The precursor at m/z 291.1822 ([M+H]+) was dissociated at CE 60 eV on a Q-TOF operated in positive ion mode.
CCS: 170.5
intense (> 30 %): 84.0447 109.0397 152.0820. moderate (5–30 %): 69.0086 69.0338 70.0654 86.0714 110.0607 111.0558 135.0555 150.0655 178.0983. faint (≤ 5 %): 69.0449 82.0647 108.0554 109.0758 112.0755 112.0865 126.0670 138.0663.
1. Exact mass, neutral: 290.1743
2. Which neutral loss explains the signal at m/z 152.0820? C8H13NO
3. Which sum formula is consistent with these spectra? C15H22N4O2
4. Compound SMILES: CCOc1cc(C)nc(N2CCN(C(=O)C3CC3)CC2)n1
